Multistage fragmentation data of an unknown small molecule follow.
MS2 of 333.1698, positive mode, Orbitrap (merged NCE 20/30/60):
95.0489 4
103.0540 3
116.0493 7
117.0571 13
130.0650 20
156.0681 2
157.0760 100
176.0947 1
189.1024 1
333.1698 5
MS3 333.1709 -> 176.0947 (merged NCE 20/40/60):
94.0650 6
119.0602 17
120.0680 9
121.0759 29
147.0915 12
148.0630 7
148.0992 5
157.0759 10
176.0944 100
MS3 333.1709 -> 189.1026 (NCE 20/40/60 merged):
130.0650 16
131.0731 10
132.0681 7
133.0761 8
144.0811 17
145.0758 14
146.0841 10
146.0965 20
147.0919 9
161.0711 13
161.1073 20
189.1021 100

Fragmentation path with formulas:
C20H21N4O+ -(C10H9N2)-> C10H12N2O+
C20H21N4O+ -(C9H8N2)-> C11H13N2O+
Q: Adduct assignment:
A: [M+H]+
Q: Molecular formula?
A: C20H20N4O
Q: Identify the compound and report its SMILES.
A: C1CCC(=O)Nc2ccc(NCc3ccn(-c4ccccc4)n3)cc21
